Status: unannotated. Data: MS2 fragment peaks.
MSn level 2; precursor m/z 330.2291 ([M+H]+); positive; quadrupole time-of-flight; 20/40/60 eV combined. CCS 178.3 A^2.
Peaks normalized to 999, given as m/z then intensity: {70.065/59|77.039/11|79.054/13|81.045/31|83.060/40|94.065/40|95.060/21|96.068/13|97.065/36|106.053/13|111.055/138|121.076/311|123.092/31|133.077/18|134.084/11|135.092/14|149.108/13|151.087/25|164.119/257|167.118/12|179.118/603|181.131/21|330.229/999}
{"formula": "C18H27N5O", "smiles": "Cn1ccnc1C1OCCCC1CN1CCC(c2c[nH]cn2)CC1"}
